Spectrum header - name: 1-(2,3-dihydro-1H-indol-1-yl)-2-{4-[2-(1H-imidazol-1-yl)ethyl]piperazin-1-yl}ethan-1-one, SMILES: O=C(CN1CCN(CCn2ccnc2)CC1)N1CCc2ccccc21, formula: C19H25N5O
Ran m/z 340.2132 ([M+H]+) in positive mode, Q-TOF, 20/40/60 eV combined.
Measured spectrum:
#1 82.066|6 "C5H8N+"
#2 83.061|2 "C4H7N2+"
#3 97.077|17 "C5H9N2+"
#4 111.092|4 "C6H11N2+"
#5 112.100|20 "C6H12N2+"
#6 125.108|23 "C7H13N2+"
#7 132.081|4 "C9H10N+"
#8 193.146|2 "C10H17N4+"
#9 272.177|100 "C16H22N3O+"
#10 340.214|20 "C19H26N5O+"
